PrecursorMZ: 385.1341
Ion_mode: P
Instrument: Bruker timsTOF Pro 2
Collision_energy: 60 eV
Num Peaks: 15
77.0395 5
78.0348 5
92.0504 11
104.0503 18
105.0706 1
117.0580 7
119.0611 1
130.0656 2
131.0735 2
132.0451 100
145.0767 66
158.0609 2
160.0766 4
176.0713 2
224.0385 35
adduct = [M+H]+
formula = C19H20N4O3S
smiles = O=C(NCCc1nc2ccccc2[nH]1)c1ccc(N2CCCS2(=O)=O)cc1
